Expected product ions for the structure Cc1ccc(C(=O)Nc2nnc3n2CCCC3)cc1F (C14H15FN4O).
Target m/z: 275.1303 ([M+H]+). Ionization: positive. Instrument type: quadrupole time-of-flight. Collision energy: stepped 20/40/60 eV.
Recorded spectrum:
+++ (above 30% of base peak) at m/z 109.045,137.040,275.131.
++ (5-30%) at m/z 83.029.
+ (below 5%) at m/z 89.039,140.082,165.077,257.120.
